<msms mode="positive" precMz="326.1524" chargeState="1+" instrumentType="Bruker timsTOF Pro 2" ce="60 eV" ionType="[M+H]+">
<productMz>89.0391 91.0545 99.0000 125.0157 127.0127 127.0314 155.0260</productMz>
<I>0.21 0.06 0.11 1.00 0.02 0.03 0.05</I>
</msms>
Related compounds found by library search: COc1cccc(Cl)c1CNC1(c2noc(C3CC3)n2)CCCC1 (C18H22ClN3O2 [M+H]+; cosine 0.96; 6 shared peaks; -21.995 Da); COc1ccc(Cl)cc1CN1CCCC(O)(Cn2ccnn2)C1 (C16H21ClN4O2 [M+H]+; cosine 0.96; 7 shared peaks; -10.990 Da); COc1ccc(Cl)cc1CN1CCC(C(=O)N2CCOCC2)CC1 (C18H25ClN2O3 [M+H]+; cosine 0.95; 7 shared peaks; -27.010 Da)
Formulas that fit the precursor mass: C9H24N7O2PS (+0.4 ppm), C17H24ClNO3 (+2.0 ppm), C15H21ClFN5 (-5.6 ppm); 36 CHNOPSFCl formulas within 10 ppm
MolecularFormula: C17H24ClNO3
Translate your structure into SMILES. Clc1ccc(OC)c(CN2CCCC2C2COCCC2O)c1
